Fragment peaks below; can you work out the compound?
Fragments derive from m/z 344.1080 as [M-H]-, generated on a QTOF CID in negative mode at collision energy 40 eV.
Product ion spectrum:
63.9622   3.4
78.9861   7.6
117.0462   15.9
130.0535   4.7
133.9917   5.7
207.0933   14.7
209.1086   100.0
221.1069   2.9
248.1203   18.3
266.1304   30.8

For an [M-H]- ion, the uncharged species has mass 344.1080 + 1.0073 = 345.1153 Da.
73 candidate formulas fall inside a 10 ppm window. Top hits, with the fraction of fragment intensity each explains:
C17H19N3O3S +1.6 ppm, 100%
C15H24NO4PS -3.2 ppm, 100%
C16H24ClNO3S -3.7 ppm, 100%
C11H20N7O2PS +4.6 ppm, 100%
Rather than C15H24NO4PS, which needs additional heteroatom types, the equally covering C17H19N3O3S is selected (+1.6 ppm, RDBE 10).
Identify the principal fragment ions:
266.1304 C16H16N3O-, loss of CH2O2S
248.1203 C16H14N3-, loss of CH4O3S
209.1086 C14H13N2-, loss of C3H5NO3S
207.0933 C14H11N2-, loss of C3H7NO3S
133.9917 C3H4NO3S-, loss of C14H14N2
117.0462 C7H5N2-, loss of C10H13NO3S
78.9861 CH3O2S-, loss of C16H15N3O
Annotated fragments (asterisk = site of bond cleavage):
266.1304 *NCC(=O)Nc1ccccc1N1CCc2ccccc21
209.1086 *Nc1ccccc1N1CCc2ccccc21
207.0933 *Nc1ccccc1N1CCc2ccccc21
133.9917 *C(=O)CNS(C)(=O)=O
So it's CS(=O)(=O)NCC(=O)Nc1ccccc1N1CCc2ccccc21, which fits C17H19N3O3S.
